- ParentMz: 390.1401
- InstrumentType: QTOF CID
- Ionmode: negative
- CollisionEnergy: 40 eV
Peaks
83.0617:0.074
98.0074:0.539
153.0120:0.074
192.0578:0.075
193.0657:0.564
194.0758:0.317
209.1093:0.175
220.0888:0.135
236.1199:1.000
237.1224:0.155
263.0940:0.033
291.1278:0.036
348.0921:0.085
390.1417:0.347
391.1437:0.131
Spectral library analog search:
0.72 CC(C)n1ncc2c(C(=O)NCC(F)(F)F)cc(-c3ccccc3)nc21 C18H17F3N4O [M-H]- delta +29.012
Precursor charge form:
[M-H]-
Which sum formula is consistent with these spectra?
C21H21N5OS
Which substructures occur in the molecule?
amide; benzene ring; pyridine; pyrazole; thiazole
Report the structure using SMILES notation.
Cc1csc(CNC(=O)c2cc(-c3ccccc3)nc3c2cnn3C(C)C)n1
